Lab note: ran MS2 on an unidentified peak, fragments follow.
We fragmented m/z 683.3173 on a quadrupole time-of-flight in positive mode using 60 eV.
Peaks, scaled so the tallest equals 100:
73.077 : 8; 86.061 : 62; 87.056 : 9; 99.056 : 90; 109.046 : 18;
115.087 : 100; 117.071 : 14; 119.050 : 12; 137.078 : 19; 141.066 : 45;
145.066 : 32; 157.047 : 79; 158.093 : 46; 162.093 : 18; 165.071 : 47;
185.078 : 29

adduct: [2M+H]+
formula: C16H21F2N3O3
smiles: CCC(NC(=O)N1CCNC(=O)CC1)c1ccccc1OC(F)F
